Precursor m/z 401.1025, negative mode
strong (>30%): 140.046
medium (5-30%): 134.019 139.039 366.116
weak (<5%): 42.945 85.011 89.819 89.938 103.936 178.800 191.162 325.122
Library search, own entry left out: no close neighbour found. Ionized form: [M+Cl]-. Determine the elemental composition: C19H18N4O4. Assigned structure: Cc1nn(Cc2ccc(C(=O)Nc3ccccc3O)cc2)c(C)c1[N+](=O)[O-]. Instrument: Bruker timsTOF Pro 2. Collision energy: 40 eV. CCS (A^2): 275.4.
